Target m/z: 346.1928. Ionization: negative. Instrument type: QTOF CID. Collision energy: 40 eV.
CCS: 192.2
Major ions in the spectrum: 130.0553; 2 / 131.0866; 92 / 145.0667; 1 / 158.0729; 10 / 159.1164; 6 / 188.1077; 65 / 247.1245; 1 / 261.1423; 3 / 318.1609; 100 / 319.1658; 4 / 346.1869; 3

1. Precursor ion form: [M-H]-
2. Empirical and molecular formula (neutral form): C22H25N3O
3. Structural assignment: Cc1cc(C)cc(C2(C(=O)N(C)Cc3nc4ccccc4[nH]3)CCC2)c1
